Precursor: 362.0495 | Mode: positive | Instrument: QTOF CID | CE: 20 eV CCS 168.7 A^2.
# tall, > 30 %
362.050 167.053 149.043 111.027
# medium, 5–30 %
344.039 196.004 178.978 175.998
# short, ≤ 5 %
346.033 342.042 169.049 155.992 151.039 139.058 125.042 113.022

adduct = [M+H]+
formula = C15H14F3NO2S2
precursor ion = C15H15F3NO2S2+
fragments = 344.039 C15H13F3NOS2+; 196.004 C6H5F3NOS+; 178.978 C6H2F3OS+
neutral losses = H2O (water) to 344.039
smiles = CC1(CNC(=O)c2ccsc2C(F)(F)F)OCCc2sccc21
